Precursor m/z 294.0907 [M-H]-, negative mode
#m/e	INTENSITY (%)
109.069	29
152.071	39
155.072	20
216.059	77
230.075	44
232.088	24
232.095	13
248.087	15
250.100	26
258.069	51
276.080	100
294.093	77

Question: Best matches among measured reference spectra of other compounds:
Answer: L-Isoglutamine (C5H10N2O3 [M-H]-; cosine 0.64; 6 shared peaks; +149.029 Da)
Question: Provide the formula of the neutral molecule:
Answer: C15H18ClNO3
Question: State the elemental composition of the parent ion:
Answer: C15H17ClNO3-
Question: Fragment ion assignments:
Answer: 276.080 C15H15ClNO2-; 258.069 C15H13ClNO-; 230.075 C14H13ClN-; 216.059 C13H11ClN-; 152.071 C8H10NO2-
Question: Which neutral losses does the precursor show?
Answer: H2O (water) to 276.080; H4O2 (two waters) to 258.069
Question: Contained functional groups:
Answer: carboxylic acid, amide, benzene ring, aryl chloride
Question: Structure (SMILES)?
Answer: C(NC(=O)C1CCCC(C(=O)O)C1)c1ccccc1Cl
Question: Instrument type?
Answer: Bruker timsTOF Pro 2
Question: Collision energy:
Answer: 40 eV
Question: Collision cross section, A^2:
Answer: 168.6
